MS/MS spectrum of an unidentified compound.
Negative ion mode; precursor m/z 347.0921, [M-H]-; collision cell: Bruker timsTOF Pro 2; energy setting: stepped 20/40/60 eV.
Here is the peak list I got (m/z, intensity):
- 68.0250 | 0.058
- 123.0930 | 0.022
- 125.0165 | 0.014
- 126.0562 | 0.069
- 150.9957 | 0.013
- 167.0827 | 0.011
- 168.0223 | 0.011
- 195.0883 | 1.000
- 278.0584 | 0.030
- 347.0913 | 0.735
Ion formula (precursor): C16H16ClN4O3-. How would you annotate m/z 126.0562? C6H8NO2-. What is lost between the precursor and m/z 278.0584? C2H3N3. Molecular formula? C16H17ClN4O3. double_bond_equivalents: 10. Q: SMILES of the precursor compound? O=C(Cc1ccc(Cl)cc1)NC1CC(C(=O)O)CC1n1ccnn1.
